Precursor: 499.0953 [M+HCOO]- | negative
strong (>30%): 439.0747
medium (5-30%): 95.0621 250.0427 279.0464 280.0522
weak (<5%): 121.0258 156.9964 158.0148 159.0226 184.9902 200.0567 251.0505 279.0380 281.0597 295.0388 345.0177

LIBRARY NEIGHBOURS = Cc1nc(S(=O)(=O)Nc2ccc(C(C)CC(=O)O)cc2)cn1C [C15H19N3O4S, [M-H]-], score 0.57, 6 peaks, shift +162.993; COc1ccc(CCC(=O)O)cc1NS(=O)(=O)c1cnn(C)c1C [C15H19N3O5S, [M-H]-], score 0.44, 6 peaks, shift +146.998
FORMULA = C18H22N4O6S2
PRECURSOR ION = C19H23N4O8S2-
FRAGMENTS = 439.0747 C17H19N4O6S2-; 95.0621 C5H7N2-
NAME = 1-{5-[(3,5-dimethyl-1H-pyrazol-1-yl)sulfonyl]-2,4-dimethoxybenzenesulfonyl}-3,5-dimethyl-1H-pyrazole
SMILES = COc1cc(OC)c(S(=O)(=O)n2nc(C)cc2C)cc1S(=O)(=O)n1nc(C)cc1C
INSTRUMENT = Bruker timsTOF Pro 2
COLLISION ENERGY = stepped 20/40/60 eV
CCS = 287.5
